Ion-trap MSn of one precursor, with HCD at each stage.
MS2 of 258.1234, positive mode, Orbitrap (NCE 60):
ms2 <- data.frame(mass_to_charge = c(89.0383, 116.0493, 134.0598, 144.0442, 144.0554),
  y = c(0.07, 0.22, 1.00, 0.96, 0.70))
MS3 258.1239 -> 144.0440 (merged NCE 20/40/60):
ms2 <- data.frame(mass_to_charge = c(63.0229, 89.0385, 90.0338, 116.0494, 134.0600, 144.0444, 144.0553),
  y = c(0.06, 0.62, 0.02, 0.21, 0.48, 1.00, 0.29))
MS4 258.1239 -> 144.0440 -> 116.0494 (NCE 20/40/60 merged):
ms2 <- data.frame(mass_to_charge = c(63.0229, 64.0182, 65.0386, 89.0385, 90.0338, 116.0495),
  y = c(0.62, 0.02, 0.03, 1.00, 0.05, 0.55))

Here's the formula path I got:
C14H16N3O2+ -(C5H10N2O)-> C9H6NO+ -(CO)-> C8H6N+
adduct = [M+H]+
formula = C14H15N3O2
smiles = NC(=O)C1CCN(C(=O)c2ccc3[nH]ccc3c2)C1
